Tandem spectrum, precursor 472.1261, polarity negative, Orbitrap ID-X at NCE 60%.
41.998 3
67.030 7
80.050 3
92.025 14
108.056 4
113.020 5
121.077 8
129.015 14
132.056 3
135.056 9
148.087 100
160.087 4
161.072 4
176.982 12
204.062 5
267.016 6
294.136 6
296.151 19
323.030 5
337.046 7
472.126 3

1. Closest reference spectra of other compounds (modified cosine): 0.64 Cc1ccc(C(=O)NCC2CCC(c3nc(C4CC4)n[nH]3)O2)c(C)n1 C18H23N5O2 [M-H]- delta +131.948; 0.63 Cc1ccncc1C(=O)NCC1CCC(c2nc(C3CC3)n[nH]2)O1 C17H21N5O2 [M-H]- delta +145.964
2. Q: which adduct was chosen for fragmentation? [M-H]-
3. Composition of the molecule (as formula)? C22H21F2N5O3S
4. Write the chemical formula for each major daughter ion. 337.046 C15H11F2N2O3S-; 323.030 C14H9F2N2O3S-; 296.151 C16H18N5O-; 294.136 C16H16N5O-; 148.087 C8H10N3-; 135.056 C7H7N2O-; 121.077 C7H9N2-; 92.025 C4H2N3-
5. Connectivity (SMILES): Nc1nccc(C2CCCN(C(=O)c3cccc(NS(=O)(=O)c4ccc(F)c(F)c4)c3)C2)n1
